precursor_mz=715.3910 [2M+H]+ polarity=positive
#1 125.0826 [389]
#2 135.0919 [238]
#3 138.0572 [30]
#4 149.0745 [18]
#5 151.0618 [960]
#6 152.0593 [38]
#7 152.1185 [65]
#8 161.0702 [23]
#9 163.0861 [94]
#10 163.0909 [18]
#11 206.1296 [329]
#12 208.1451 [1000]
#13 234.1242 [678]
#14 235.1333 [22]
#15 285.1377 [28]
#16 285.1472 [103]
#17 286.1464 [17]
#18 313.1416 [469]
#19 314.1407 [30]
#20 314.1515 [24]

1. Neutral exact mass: 357.1913
2. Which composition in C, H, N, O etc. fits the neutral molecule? C17H23N7O2
3. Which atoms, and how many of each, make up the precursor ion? C34H47N14O4+
4. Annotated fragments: 234.1242 C12H16N3O2+, 208.1451 C11H18N3O+, 151.0618 C6H7N4O+
5. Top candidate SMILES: CCN1C(=O)CC(C(=O)Nc2nncn2C2CC2)C1c1cnn(C)c1C
6. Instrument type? Bruker timsTOF Pro 2
7. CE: 60 eV
8. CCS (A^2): 275.7
